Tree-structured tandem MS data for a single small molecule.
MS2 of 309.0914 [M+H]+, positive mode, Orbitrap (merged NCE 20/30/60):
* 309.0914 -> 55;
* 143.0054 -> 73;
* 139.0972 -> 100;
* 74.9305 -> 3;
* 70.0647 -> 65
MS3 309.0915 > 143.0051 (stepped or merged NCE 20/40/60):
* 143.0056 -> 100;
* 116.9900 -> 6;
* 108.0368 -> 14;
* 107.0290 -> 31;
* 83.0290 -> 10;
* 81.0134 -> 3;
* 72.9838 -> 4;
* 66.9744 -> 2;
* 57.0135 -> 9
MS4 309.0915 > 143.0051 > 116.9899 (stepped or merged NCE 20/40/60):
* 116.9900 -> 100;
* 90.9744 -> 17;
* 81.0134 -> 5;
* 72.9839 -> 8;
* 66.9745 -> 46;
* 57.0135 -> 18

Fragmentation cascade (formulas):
C14H15ClFN4O+ -(C7H10N4O)-> C7H5ClF+ -(C2H2)-> C5H3ClF+
1. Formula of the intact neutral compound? C14H14ClFN4O
2. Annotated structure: O=C(Cc1c(F)cccc1Cl)N1CCC(n2nccn2)C1
